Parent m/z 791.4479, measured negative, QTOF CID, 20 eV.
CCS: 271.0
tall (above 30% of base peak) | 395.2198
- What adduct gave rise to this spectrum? [2M-H]-
- Identify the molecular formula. C21H28N6O2
- Fragment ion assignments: 395.2198 C21H27N6O2-
